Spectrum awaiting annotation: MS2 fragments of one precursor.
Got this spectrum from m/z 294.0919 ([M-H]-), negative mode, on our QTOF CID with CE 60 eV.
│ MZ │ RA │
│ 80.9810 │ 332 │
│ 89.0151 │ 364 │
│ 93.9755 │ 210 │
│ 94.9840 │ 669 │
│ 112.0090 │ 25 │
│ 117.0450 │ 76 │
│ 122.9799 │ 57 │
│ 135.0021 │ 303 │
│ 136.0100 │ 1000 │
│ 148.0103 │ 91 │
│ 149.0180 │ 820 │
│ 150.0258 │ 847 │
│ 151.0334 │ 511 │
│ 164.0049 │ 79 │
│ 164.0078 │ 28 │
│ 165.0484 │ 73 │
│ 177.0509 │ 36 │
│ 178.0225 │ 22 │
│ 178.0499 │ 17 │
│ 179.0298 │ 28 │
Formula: C13H17N3O3S
Smiles: Cc1nn(C)c2sc(C(=O)N(CC(=O)O)C(C)C)cc12
